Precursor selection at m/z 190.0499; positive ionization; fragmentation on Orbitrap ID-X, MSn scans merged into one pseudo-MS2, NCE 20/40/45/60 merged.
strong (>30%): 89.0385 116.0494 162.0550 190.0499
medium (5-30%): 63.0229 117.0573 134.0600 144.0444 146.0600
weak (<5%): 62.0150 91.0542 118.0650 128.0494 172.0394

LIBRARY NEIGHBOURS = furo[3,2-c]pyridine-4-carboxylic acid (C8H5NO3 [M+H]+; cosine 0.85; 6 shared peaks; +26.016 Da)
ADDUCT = [M+H]+
NEUTRAL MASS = 189.0426
CANDIDATE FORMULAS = C10H7NO3 (+0.2 ppm), C8H9F2NS (+1.3 ppm), C5H8ClN5O (+4.7 ppm), C5H10F3NOS (-4.7 ppm)
FORMULA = C10H7NO3
FRAGMENTS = 162.0550 C9H8NO2+, 146.0600 C9H8NO+, 144.0444 C9H6NO+, 117.0573 C8H7N+, 116.0494 C8H6N+
GROUPS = carboxylic acid, benzene ring, pyridine
SMILES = O=C(O)c1ncc2ccccc2c1O
